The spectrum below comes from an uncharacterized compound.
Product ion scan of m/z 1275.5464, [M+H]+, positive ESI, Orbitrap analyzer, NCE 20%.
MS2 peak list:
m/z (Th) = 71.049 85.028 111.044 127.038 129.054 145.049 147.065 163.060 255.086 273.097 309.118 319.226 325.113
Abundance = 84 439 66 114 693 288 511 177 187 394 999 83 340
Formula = C56H90O32
Smiles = C=C1CC23CCC4C(C)(C(=O)OC5OC(CO)C(O)C(OC6OC(CO)C(O)C(O)C6O)C5OC5OC(C)C(O)C(O)C5O)CCCC4(C)C2CCC1(OC1OC(CO)C(O)C(OC2OC(CO)C(O)C(O)C2O)C1OC1OC(CO)C(O)C(O)C1O)C3
Name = Rebaudioside n
